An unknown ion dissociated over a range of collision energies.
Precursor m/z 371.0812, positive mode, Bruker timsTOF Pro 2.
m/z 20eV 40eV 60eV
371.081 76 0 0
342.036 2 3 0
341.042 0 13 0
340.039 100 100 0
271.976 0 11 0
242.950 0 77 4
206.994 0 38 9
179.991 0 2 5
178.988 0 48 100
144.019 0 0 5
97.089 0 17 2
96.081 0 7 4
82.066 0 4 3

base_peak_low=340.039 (C13H14ClF3NO2S+); base_peak_high=178.988 (C7H3ClF3+)
What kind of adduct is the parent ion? [M+H]+. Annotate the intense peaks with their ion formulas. 340.039 C13H14ClF3NO2S+, 271.976 C8H6ClF3NO2S+, 242.950 C7H3ClF3O2S+, 178.988 C7H3ClF3+, 97.089 C6H11N+. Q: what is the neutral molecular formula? C14H18ClF3N2O2S. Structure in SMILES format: CNCC1CCN(S(=O)(=O)c2ccc(Cl)c(C(F)(F)F)c2)CC1.
